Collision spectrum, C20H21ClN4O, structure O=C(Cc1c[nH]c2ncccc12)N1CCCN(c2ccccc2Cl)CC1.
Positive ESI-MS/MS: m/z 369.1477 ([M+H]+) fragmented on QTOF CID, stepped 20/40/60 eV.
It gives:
104.0497, 4.4 "C7H6N+"; 119.0607, 3.8 "C7H7N2+"; 131.0610, 100.0 "C8H7N2+"; 133.0764, 4.3 "C8H9N2+"; 140.0271, 2.9 "C7H7ClN+"; 154.0428, 3.5 "C8H9ClN+"; 159.0559, 14.5 "C9H7N2O+"; 161.0720, 4.5; 168.0580, 2.6 "C9H11ClN+"; 183.0691, 2.5 "C9H12ClN2+"; 208.0762, 2.0; 211.1004, 10.8 "C11H16ClN2+"; 216.1132, 2.5 "C12H14N3O+"; 369.1486, 91.3 "C20H22ClN4O+"
